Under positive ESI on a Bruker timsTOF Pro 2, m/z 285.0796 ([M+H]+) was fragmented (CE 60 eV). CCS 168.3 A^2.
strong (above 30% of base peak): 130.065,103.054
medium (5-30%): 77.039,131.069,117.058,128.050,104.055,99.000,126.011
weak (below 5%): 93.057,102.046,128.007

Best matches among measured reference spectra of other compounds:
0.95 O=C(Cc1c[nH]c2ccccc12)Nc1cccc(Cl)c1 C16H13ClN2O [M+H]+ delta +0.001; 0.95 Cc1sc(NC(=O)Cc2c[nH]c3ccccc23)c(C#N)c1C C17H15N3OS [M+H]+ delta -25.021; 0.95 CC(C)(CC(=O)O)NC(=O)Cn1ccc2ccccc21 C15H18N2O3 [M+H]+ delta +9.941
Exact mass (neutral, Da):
284.0716
Candidate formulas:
C13H14ClFN2O2 (-1.6 ppm), C16H13ClN2O (+2.4 ppm), C15H13N2O2P (+3.0 ppm), C14H17FOS2 (+6.5 ppm), C12H19Cl2FO2 (-8.1 ppm); 38 CHNOPSFCl formulas within 10 ppm
Q: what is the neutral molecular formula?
C16H13ClN2O
Give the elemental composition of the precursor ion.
C16H14ClN2O+
What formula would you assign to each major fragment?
130.065 C9H8N+; 117.058 C8H7N+; 77.039 C6H5+
To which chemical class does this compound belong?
Organoheterocyclic compounds > Indoles and derivatives
Structural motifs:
amide, benzene ring, indole, aryl chloride
Structure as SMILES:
O=C(Cc1c[nH]c2ccccc12)Nc1ccc(Cl)cc1
